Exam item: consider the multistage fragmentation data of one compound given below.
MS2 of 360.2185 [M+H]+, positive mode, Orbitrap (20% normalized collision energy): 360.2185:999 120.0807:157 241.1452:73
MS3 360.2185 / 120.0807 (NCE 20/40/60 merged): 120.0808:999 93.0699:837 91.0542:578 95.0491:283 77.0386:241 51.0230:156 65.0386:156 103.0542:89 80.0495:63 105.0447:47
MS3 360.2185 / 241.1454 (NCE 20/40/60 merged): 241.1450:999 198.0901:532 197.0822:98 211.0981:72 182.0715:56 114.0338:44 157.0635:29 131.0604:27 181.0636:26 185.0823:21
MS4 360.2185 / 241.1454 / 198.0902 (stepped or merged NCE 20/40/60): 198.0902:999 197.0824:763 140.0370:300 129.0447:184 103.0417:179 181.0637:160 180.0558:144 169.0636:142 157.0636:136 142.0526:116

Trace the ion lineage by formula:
C22H26N5+, minus C14H16N4 gives C8H10N+
C22H26N5+, minus C8H9N gives C14H17N4+, minus C3H7 gives C11H10N4+
Formula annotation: C22H25N5. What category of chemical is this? Imidazoquinolines. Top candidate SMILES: c1ccc2nc(N)c3nc(CCCC)n(Cc4ccc(CN)cc4)c3c2c1. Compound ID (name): TLR7/8 agonist 1.
